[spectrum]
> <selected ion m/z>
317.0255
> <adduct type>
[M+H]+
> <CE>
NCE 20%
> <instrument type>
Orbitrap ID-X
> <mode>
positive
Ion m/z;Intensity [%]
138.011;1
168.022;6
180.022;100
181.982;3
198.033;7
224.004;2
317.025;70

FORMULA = C14H9ClN4OS
SMILES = Clc1ccccc1C1=Nn2c(nnc2-c2ccco2)SC1
